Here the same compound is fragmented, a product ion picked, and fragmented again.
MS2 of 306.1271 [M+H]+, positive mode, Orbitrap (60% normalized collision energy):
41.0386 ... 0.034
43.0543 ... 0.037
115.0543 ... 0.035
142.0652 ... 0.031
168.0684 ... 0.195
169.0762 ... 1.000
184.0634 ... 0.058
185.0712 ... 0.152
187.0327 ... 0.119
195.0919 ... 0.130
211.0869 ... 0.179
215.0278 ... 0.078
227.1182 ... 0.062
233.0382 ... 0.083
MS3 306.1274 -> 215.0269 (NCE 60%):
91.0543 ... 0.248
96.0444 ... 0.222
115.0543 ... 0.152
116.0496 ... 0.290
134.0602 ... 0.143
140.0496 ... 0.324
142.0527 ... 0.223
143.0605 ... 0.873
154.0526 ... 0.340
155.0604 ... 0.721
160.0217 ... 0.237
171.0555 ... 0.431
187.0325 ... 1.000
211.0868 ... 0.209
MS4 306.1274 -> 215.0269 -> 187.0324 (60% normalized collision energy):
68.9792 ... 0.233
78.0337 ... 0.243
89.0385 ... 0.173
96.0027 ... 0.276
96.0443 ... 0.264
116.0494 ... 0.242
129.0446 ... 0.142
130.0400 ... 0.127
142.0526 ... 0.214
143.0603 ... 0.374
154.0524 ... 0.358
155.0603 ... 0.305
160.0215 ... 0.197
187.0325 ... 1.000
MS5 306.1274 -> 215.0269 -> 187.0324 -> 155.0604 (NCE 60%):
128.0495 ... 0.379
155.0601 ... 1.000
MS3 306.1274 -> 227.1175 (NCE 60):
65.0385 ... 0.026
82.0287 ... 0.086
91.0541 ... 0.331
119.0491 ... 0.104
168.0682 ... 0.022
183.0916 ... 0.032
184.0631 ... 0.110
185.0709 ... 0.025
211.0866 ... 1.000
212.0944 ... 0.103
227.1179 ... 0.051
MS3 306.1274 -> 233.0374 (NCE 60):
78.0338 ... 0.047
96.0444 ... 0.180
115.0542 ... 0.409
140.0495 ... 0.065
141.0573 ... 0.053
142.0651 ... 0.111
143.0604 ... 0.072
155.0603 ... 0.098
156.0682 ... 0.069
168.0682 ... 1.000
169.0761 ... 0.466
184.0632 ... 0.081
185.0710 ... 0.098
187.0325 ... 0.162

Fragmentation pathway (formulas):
C15H20N3O2S+ -(C4H13NO)-> C11H7N2OS+ -(CO)-> C10H7N2S+ -(S)-> C10H7N2+
C15H20N3O2S+ -(C4H11N)-> C11H9N2O2S+
formula: C15H19N3O2S
smiles: c1ccc(S(=O)(=O)NC)c(Nc2cccc(C(C)C)c2)n1
